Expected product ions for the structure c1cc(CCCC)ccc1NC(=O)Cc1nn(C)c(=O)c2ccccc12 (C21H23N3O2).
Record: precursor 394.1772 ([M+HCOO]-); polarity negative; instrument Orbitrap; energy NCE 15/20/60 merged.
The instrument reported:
(173.0712,100.0)
(348.1707,84.0)
(102.0343,23.5)
(158.0478,20.7)
(44.9977,17.0)
(199.0502,5.7)
